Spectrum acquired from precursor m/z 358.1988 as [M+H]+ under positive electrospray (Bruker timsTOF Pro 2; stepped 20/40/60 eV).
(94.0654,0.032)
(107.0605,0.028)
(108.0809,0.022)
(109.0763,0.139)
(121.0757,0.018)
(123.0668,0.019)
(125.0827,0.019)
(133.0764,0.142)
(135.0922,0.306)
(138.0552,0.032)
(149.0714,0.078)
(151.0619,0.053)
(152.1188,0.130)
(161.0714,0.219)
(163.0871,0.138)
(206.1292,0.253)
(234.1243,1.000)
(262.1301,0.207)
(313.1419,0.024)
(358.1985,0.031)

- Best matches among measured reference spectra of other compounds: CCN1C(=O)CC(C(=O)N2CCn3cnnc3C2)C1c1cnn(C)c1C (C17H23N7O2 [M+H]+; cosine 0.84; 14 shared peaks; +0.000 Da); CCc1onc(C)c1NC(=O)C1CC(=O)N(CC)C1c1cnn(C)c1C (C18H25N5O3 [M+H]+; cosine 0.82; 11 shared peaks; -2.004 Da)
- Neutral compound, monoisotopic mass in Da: 357.1913
- So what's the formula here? C17H23N7O2
- Assign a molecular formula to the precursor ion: C17H24N7O2+
- Give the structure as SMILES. CCN1C(=O)CC(C(=O)N2CCn3ncnc3C2)C1c1cnn(C)c1C
